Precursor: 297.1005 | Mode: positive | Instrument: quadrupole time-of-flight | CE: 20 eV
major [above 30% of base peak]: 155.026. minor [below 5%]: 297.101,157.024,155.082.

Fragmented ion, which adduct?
[M+H]+
Formula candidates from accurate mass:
C9H14F2N4O5 (0.0 ppm), C14H17ClN2O3 (+1.5 ppm), C9H17FN4O4S (-7.5 ppm), C15H20O2S2 (+9.3 ppm); 41 CHNOPSFCl formulas within 10 ppm
Identify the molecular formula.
C14H17ClN2O3
Inferred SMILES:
c1cc(CNC(=O)C2CC(=O)N(C)C2)cc(Cl)c1OC
Record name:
N-[(3-chloro-4-methoxyphenyl)methyl]-1-methyl-5-oxopyrrolidine-3-carboxamide
